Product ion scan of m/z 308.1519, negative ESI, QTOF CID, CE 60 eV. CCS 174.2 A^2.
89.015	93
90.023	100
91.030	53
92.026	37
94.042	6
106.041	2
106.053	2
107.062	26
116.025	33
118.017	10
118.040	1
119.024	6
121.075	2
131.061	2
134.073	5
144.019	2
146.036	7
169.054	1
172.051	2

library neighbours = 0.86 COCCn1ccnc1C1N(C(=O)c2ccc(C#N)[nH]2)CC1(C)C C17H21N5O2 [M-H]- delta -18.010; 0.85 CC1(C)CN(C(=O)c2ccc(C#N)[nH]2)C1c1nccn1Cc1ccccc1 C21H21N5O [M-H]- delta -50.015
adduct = [M-H]-
candidate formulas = C17H19N5O (+0.7 ppm), C9H20F5N5O (+1.2 ppm), C14H28FNOS2 (-1.5 ppm), C11H21F2N5O3 (-6.7 ppm), C12H25FN3O3P (-8.3 ppm); 20 CHNOPSFCl formulas within 10 ppm
formula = C17H19N5O
smiles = CC1(C)CN(C(=O)c2ccc(C#N)[nH]2)C1c1nccn1C1CC1
name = 5-[2-(1-cyclopropyl-1H-imidazol-2-yl)-3,3-dimethylazetidine-1-carbonyl]-1H-pyrrole-2-carbonitrile
